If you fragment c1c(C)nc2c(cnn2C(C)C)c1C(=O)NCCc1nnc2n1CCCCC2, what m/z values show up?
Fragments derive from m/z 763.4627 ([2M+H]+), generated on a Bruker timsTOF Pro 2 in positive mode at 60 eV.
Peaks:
m/z | Abundance
164.119 | 0.270
364.225 | 0.045
382.236 | 1.000
